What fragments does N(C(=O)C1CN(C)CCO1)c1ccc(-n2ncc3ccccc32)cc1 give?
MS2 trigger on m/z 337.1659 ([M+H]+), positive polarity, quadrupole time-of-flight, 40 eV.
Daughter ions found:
100.076:100[C5H10NO+] 70.066:14[C4H8N+] 210.103:12[C13H12N3+] 72.082:8[C4H10N+]
Ion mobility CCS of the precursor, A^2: 191.2
